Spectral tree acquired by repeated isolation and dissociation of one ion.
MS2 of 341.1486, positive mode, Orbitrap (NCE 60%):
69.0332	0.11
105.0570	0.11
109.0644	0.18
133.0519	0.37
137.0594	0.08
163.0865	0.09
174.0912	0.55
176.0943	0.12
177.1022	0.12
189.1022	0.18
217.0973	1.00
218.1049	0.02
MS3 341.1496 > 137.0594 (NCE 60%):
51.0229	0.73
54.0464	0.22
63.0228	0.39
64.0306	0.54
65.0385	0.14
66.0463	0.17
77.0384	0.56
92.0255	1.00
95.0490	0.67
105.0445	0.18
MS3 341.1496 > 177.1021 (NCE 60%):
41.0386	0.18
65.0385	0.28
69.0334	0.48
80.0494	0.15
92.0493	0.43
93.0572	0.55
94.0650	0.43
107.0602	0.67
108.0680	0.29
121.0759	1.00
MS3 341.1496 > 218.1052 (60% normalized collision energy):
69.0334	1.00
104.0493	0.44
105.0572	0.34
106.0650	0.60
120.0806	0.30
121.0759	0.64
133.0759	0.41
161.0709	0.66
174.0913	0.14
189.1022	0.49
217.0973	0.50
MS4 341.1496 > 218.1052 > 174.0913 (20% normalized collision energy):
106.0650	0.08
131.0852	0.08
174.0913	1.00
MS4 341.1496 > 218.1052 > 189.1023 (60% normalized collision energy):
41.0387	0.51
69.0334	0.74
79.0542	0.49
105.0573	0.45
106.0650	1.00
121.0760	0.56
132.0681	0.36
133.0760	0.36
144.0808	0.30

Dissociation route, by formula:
C19H21N2O4+ -(C11H12N2O2)-> C8H9O2+
C19H21N2O4+ -(C9H8O3)-> C10H13N2O+
C19H21N2O4+ -(C7H7O2)-> C12H14N2O2+ -(CH2NO)-> C11H12NO+
C19H21N2O4+ -(C7H7O2)-> C12H14N2O2+ -(CHO)-> C11H13N2O+
1. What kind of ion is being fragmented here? [M+H]+
2. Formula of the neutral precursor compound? C19H20N2O4
3. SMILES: COc1ccc(OCC(=O)Nc2ccc(N3CCCC3=O)cc2)cc1
